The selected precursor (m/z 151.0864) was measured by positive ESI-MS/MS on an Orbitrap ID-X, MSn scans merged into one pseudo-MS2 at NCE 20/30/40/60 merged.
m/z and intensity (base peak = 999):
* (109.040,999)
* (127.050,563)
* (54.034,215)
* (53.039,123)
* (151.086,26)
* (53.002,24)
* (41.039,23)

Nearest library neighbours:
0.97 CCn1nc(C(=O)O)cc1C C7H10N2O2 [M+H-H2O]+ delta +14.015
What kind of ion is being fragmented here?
[M+H-H2O]+
Monoisotopic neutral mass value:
168.0899
Empirical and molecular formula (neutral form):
C8H12N2O2
Enter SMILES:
Cc1cc(C(=O)O)nn1C(C)C
